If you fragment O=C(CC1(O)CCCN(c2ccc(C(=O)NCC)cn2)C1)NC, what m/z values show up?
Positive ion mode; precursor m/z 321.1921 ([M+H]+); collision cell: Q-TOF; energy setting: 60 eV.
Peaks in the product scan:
77.038 8
78.034 26 C5H4N+
79.054 6 C6H7+
80.050 5 C5H6N+
94.065 4 C6H8N+
95.073 3 C6H9N+
106.029 3 C6H4NO+
106.065 100 C7H8N+
110.060 5 C6H8NO+
121.040 11 C6H5N2O+
133.040 3 C7H5N2O+
135.055 5 C7H7N2O+
149.072 5 C8H9N2O+
157.075 3 C10H9N2+
166.097 4 C8H12N3O+
171.093 4 C11H11N2+
172.099 4
178.097 10 C9H12N3O+
216.114 6 C12H14N3O+
244.145 9 C14H18N3O+
CCS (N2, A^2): 179.3
